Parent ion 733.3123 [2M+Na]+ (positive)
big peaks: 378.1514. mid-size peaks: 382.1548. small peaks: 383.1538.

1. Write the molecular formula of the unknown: C16H20F3N5O
2. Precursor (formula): C32H40F6N10NaO2+
3. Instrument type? Bruker timsTOF Pro 2
4. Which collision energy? stepped 20/40/60 eV
5. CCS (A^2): 260.2
